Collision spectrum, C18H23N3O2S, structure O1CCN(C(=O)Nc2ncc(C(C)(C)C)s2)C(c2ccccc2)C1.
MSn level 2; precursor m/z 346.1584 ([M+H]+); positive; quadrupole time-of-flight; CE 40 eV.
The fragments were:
strong, over 30%: 183.0595, 226.1015
medium, 5 to 30%: 157.0800, 190.0870, 70.0297, 164.1079, 128.0499, 168.0356
weak, up to 5%: 72.0454, 172.0763, 146.0606, 103.0546
